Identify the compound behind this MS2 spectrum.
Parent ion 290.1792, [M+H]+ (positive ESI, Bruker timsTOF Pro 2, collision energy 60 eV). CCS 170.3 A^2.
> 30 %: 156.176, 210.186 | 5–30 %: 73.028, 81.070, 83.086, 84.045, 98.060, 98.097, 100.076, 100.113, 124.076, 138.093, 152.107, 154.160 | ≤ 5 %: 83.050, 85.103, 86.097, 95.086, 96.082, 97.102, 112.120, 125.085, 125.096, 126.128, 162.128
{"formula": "C14H27NO3S", "name": "1-(4-tert-butylazepan-1-yl)-3-methanesulfonylpropan-1-one", "smiles": "CC(C)(C)C1CCCN(C(=O)CCS(C)(=O)=O)CC1"}
